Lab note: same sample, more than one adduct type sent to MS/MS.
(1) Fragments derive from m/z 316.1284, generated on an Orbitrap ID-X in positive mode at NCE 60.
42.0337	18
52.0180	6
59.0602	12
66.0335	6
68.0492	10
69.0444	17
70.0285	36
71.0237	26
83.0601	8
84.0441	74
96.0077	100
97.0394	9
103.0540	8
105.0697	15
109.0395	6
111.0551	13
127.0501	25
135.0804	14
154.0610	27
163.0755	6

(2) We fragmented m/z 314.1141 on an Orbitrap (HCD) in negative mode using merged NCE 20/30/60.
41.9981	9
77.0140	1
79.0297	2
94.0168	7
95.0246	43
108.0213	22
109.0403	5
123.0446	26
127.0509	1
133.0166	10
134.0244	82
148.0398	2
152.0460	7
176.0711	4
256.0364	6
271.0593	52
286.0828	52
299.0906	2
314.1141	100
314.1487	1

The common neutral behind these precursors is 315.1211 from 316.1284 as [M+H]+, 315.1214 from 314.1141 as [M-H]-.
- Anyone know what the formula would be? C16H17N3O4
- Fragment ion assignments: from the [M+H]+ precursor, 154.0610 C6H8N3O2+; 84.0441 C4H6NO+; 70.0285 C3H4NO+; 69.0444 C3H5N2+; 42.0337 C2H4N+
- Give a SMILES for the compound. COc1ccc2c(c1)C(NC(=O)c1cnc(OC)nc1)CCO2
